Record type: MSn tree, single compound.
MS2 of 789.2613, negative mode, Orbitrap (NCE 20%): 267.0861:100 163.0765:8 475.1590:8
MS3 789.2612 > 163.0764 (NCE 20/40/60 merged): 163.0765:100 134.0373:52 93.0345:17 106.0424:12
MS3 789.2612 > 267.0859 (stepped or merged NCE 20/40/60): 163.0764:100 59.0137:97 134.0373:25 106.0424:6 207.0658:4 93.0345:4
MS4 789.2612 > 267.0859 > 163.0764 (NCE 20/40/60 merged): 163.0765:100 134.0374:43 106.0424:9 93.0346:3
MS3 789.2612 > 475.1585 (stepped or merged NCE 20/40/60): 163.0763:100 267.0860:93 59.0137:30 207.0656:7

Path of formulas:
C38H45O18- -(C28H34O16)-> C10H11O2-
C38H45O18- -(C25H30O12)-> C13H15O6- -(C3H4O4)-> C10H11O2-
C38H45O18- -(C14H18O8)-> C24H27O10-
1. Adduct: [M+HCOO]-
2. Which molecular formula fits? C37H44O16
3. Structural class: Organic oxygen compounds > Organooxygen compounds > Carbohydrates and carbohydrate conjugates
4. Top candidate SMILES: CC(=O)OC(C)C(O)(Cc1ccc(O)cc1)C(=O)OC(C)C(O)(Cc1ccc(O)cc1)C(=O)OCc1ccc(OC2OC(CO)C(O)C(O)C2O)cc1
